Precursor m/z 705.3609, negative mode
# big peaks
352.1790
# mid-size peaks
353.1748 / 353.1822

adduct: [2M-H]-
formula: C19H23N5O2
instrument: Bruker timsTOF Pro 2
collision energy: 20 eV
ccs: 258.1
